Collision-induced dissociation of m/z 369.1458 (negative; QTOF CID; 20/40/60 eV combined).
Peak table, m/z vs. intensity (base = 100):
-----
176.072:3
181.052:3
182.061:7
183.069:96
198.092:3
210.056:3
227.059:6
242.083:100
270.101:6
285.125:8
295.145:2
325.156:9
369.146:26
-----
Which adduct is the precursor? [M-H]-. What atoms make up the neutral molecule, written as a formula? C20H22N2O5. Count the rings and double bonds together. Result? 11. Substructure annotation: carboxylic acid; amide; methoxy; aniline nitrogen; benzene ring; morpholine. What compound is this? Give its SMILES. C1COC(CC(=O)O)CN1C(=O)c1ccccc1Nc1ccc(OC)cc1.
